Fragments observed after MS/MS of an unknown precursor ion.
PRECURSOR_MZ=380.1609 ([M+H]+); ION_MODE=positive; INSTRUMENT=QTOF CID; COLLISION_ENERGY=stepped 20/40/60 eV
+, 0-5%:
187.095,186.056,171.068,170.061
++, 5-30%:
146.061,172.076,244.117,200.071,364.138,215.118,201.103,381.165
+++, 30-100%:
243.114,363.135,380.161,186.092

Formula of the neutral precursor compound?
C21H21N3O4
SMILES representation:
c1cc(C(N)=O)ccc1OCC(=O)N1CCCC(c2nc3ccccc3o2)C1
